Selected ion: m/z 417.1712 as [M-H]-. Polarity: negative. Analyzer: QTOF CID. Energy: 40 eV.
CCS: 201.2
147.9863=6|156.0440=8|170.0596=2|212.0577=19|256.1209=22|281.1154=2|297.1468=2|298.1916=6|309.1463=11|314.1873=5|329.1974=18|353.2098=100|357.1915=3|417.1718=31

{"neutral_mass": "418.1787", "candidate_formulas": "C18H28ClFN4O4 (+0.4 ppm), C19H26N6O3S (-0.6 ppm), C20H32Cl2N2O3 (-1.2 ppm), C21H24F2N4O3 (-7.6 ppm), C14H26N8O5S (+9.1 ppm); 154 CHNOPSFCl formulas within 10 ppm", "formula": "C19H26N6O3S", "precursor_ion": "C19H25N6O3S-", "groups": "amide, tertiary amine, sulfonamide, benzene ring, piperidine", "smiles": "CC(C)CN(C(=O)c1ccc2c(c1)S(=O)(=O)Nc1ncnn1-2)C1CCN(C)CC1"}
